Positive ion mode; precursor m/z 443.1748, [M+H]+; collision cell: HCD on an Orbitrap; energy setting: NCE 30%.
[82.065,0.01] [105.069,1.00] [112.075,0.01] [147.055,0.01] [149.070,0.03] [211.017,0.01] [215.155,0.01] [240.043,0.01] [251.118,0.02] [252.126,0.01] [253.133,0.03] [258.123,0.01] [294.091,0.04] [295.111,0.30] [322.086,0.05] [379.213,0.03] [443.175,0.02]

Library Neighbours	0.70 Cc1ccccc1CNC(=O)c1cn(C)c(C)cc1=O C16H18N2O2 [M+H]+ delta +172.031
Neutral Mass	442.1675
Formula	C22H26N4O4S
Fragments	322.086 C14H16N3O4S+, 295.111 C14H19N2O3S+, 294.091 C13H16N3O3S+, 149.070 C8H9N2O+, 105.069 C8H9+
Groups	amide, sulfonamide, benzene ring, piperidine, furan, pyrazole
Smiles	N(Cc1cccc(C)c1)C(=O)C1CCN(S(=O)(=O)c2ccc(-c3cc(C)[nH]n3)o2)CC1
Name	1-{[5-(3-METHYL-1H-PYRAZOL-5-YL)FURAN-2-YL]SULFONYL}-N-[(3-METHYLPHENYL)METHYL]PIPERIDINE-4-CARBOXAMIDE
